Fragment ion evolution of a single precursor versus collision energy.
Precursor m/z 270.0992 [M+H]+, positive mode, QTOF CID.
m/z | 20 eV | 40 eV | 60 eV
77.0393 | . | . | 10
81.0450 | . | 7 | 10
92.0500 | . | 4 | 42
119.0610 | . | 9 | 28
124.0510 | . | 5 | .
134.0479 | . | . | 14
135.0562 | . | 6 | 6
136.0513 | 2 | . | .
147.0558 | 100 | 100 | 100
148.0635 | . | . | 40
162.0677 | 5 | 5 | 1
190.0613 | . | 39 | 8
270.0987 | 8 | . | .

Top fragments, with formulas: 190.0613 C9H8N3O2+; 147.0558 C8H7N2O+; 119.0610 C7H7N2+; 81.0450 C4H5N2+
What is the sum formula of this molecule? C13H11N5O2
Top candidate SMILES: n1ccnc(C(=O)NCc2ccc3[nH]c(=O)[nH]c3c2)c1
